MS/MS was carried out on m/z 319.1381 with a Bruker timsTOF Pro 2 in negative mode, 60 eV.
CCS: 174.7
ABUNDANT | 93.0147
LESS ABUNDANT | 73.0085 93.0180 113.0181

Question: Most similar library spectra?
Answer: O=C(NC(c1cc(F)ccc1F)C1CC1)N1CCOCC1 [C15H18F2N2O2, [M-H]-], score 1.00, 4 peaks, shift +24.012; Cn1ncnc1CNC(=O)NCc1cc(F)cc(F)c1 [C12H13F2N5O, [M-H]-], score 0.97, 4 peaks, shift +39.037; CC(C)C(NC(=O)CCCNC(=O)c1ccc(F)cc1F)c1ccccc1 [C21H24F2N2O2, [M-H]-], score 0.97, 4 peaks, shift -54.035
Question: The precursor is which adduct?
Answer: [M-H]-
Question: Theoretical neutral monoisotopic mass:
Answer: 320.1449
Question: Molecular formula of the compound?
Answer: C16H18F2N4O
Question: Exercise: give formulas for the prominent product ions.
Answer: 93.0147 C6H2F-, 73.0085 C6H-
Question: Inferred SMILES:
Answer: CC(C)C(NC(=O)c1cc(F)ccc1F)c1nnc2n1CCC2
